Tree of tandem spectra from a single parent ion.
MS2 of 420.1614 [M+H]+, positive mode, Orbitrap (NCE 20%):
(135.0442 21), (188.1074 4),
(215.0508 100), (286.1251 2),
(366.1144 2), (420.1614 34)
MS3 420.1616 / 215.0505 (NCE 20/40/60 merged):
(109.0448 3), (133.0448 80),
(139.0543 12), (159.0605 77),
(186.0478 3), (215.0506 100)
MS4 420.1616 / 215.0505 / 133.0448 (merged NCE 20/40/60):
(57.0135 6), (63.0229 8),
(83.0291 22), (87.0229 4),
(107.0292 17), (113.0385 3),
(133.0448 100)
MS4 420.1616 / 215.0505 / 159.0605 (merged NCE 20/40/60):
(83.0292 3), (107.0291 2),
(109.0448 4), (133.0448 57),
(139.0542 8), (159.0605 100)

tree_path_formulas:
C25H23FNO4+, minus C12H15NO2 gives C13H8FO2+, minus C2O2 gives C11H8F+
formula: C25H22FNO4
smiles: O=C(O)c1ccc(CN(CC2CC2)C(=O)c2ccc(Oc3ccccc3F)cc2)cc1
